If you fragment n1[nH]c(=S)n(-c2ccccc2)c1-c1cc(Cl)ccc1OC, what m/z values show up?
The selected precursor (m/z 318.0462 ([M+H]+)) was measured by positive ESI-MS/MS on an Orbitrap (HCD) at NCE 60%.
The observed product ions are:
302.0147 100 C14H9ClN3OS+
150.0244 26
230.0366 21
149.0166 19
244.0401 14
303.0223 14 C14H10ClN3OS+
286.0202 13 C14H9ClN3S+
118.0523 12
91.0415 12
228.0448 9
117.0445 8
93.0571 8
167.0132 7
141.0099 6 C7H6ClO+
136.0214 6
154.0052 6
92.0492 5
184.9695 5
168.0211 4
109.0105 4
